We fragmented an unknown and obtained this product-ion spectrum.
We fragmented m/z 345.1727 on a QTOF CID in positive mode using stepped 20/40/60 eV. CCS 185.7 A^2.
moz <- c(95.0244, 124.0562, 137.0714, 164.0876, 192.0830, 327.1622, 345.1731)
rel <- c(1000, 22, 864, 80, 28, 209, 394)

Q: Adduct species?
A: [M+H]+
Q: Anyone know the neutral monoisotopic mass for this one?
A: 344.1649
Q: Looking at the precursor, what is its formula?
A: C18H22FN4O2+
Q: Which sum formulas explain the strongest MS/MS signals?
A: 327.1622 C18H20FN4O+; 164.0876 C10H11FN+; 137.0714 C7H9N2O+; 95.0244 C4H3N2O+
Q: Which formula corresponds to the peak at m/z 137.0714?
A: C7H9N2O+
Q: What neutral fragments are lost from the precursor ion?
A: H2O (water) to 327.1622
Q: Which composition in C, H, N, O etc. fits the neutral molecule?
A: C18H21FN4O2
Q: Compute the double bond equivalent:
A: 10
Q: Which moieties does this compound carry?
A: amide; lactam; benzene ring; pyrazole; aryl fluoride
Q: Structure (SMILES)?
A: CC(C)n1cc(C(=O)NC2CCCN(c3ccccc3F)C2=O)cn1
Q: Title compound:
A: N-[1-(2-fluorophenyl)-2-oxopiperidin-3-yl]-1-(propan-2-yl)-1H-pyrazole-4-carboxamide
